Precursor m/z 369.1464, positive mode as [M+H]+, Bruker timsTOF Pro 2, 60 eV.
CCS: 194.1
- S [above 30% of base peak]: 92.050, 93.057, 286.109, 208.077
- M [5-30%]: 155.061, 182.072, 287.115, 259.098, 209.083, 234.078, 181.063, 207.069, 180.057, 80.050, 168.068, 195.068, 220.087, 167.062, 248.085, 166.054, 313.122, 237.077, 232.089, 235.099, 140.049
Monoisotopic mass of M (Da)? 368.1386. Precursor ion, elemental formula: C21H17N6O+. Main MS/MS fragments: 286.109 C17H12N5+, 234.078 C13H8N5+, 209.083 C12H9N4+, 93.057 C6H7N+, 92.050 C6H6N+. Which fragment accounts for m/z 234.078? C13H8N5+. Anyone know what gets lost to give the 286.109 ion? C4H5NO. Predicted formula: C21H16N6O. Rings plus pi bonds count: 17. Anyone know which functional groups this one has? amide, pyridine, pyrazole, alkyne. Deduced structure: c1ccncc1Cn1ncc2c(C(=O)NCC#C)cc(-c3cccnc3)nc21.
